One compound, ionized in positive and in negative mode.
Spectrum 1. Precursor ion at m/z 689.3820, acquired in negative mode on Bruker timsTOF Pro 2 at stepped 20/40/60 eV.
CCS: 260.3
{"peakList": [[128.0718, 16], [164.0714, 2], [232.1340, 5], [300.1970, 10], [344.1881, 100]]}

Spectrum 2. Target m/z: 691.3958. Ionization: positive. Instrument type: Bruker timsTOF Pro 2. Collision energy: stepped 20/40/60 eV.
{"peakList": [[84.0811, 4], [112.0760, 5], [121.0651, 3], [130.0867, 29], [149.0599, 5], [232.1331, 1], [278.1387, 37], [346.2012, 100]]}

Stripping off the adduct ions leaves 345.1946 from 689.3820 as [2M-H]-, 345.1943 from 691.3958 as [2M+H]+.
formula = C20H27NO4
fragments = from the [2M+H]+ precursor, 346.2012 C20H28NO4+, 278.1387 C15H20NO4+, 149.0599 C9H9O2+, 130.0867 C6H12NO2+, 112.0760 C6H10NO+
smiles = CC1(C(=O)O)CCN(C(=O)CCc2cccc(OC3CCCC3)c2)C1
